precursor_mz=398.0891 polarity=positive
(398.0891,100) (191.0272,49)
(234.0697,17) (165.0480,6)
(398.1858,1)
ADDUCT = [M+H]+
FORMULA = C16H14F3N5O2S
RDBE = 11
GROUPS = amide, thiophene, pyrazole, trifluoromethyl
SMILES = C(Cn1nc(C(F)(F)F)ccc1=O)NC(=O)c1cc(-c2cccs2)nn1C
INSTRUMENT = Orbitrap ID-X
COLLISION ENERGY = NCE 20%
